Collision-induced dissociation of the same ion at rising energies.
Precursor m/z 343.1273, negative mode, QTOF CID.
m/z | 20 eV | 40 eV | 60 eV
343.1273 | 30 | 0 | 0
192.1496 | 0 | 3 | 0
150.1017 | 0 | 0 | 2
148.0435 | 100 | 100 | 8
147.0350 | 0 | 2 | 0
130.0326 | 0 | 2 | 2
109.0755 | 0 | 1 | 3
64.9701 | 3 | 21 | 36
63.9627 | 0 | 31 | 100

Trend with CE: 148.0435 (C5H10NO2S-) dominant early, 63.9627 (O2S-) dominant late.
Question: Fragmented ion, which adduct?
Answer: [M-H]-
Question: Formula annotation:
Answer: C14H24N4O2S2
Question: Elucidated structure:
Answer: CCc1nsc(N2CCCC(S(=O)(=O)NC3CCCC3)C2)n1
Question: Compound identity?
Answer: N-cyclopentyl-1-(3-ethyl-1,2,4-thiadiazol-5-yl)piperidine-3-sulfonamide
